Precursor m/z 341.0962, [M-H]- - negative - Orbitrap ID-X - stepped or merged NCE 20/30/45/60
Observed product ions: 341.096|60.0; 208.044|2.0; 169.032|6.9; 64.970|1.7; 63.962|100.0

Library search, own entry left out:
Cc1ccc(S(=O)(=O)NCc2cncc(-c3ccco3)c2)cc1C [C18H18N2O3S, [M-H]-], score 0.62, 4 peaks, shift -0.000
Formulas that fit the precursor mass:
C18H18N2O3S (-1.0 ppm), C8H14ClF3N10 (-2.6 ppm), C12H24Cl2N4OS (-3.8 ppm), C15H19FN2O4S (-4.3 ppm); 44 CHNOPSFCl formulas within 5 ppm
What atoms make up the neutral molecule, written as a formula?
C18H18N2O3S
Identify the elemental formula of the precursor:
C18H17N2O3S-
Formula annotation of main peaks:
169.032 C8H9O2S-; 63.962 O2S-
Functional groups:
sulfonamide; benzene ring; pyridine; furan
Candidate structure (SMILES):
Cc1cccc(CS(=O)(=O)NCc2ccc(-c3ccco3)nc2)c1
